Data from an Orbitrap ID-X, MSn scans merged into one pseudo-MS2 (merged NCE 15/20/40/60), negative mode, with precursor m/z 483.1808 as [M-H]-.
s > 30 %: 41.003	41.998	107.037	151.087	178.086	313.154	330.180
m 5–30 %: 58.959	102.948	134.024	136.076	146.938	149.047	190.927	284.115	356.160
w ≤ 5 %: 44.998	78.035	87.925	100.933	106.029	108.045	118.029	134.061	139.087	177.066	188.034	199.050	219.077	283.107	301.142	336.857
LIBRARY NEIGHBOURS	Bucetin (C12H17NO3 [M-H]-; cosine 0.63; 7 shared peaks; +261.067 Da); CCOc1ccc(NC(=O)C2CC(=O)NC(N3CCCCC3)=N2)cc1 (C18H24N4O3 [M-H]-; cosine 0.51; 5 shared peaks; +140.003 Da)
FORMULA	C25H29ClN4O4
RDBE	13
SMILES	CCOc1ccc(NC(=O)CC2C(=O)NC3CCCCC3N2C(=O)Nc2cccc(Cl)c2)cc1
NAME	N-(3-chlorophenyl)-2-[2-(4-ethoxyanilino)-2-oxoethyl]-3-oxooctahydro-1(2H)-quinoxalinecarboxamide
